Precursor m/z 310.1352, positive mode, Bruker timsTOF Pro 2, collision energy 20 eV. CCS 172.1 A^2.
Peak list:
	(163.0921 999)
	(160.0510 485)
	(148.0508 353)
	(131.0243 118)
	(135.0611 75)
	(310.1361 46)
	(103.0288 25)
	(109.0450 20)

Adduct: [M+H]+
Formula: C18H16FN3O
Fragments: 163.0921 C11H12F+; 160.0510 C8H6N3O+; 148.0508 C7H6N3O+
Diagnostic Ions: 109.0450 = fluorobenzyl
Groups: amide, nitrile, benzene ring, pyridine, pyrrolidine, aryl fluoride
Smiles: CC1CCN(C(=O)c2ccc(C#N)cn2)C1c1cccc(F)c1
